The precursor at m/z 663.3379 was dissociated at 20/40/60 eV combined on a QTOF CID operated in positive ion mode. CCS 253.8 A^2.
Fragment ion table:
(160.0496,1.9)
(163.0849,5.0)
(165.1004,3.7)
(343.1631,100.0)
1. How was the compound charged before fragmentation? [2M+Na]+
2. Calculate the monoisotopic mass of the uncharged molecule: 320.1736
3. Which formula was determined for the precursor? C34H48N4NaO8+
4. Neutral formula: C17H24N2O4
5. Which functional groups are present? amide, methoxy, benzene ring, piperidine
6. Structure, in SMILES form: CNC(=O)C1CCN(C(=O)COc2ccc(C)cc2OC)CC1
